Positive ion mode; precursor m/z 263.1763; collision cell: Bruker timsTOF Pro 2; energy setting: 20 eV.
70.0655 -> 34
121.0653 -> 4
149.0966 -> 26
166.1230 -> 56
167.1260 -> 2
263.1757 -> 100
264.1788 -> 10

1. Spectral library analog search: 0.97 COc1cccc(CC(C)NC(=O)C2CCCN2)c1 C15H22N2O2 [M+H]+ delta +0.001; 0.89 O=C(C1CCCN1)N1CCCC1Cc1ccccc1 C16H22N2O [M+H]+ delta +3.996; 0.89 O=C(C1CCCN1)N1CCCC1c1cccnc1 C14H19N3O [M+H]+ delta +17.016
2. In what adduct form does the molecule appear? [M+H]+
3. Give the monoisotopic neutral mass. 262.1681
4. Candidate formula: C15H22N2O2
5. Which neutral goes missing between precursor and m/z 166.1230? C5H7NO
6. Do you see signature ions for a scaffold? 70.0655 = pyrrolinium (proline/pyrrolidine immonium)
7. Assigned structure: c1ccc(CCNC(=O)C2CCCN2)cc1OCC
8. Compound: N-[2-(3-ethoxyphenyl)ethyl]pyrrolidine-2-carboxamide
